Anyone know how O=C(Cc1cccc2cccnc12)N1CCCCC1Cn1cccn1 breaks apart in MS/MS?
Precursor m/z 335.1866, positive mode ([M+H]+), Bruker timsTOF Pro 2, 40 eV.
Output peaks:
98.097 3 C6H12N+
142.066 100 C10H8N+
170.061 33 C11H8NO+
267.150 21 C17H19N2O+
